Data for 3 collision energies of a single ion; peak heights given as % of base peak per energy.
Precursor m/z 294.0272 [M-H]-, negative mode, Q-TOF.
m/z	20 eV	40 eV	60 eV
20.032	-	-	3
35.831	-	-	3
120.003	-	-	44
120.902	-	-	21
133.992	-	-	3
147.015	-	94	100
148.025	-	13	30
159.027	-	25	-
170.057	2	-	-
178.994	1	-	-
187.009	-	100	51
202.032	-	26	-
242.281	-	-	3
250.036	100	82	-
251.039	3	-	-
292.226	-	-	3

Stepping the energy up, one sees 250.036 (C12H12NOS2-) lose its lead to 147.015 (C8H5NS-).
FORMULA	C13H13NO3S2
SMILES	CSC(C)C(=O)Nc1ccc2sc(C(=O)O)cc2c1
NAME	5-[2-(methylsulfanyl)propanamido]-1-benzothiophene-2-carboxylic acid
